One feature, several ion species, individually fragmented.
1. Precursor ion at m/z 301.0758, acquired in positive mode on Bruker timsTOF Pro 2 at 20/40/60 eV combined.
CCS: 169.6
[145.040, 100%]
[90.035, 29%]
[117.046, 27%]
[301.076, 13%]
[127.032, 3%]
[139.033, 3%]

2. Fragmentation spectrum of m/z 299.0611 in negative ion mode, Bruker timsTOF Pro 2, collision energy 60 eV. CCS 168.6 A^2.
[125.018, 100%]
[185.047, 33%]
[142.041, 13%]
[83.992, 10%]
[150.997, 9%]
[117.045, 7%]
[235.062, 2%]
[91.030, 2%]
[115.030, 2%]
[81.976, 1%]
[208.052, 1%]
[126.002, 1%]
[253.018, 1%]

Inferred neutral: 300.0685 from 301.0758 as [M+H]+, 300.0684 from 299.0611 as [M-H]-
Elemental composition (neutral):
C14H12N4O2S
Annotated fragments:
from the [M-H]- precursor, 150.997 C6H3N2OS-; 142.041 C8H4N3-; 125.018 C5H5N2S-; 117.045 C7H5N2-; 83.992 C3H2NS-
Which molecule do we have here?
N-{4H,6H,7H-pyrano[4,3-d][1,3]thiazol-2-yl}-1H-indazole-7-carboxamide
Canonical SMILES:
O=C(Nc1nc2c(s1)COCC2)c1cccc2cn[nH]c12
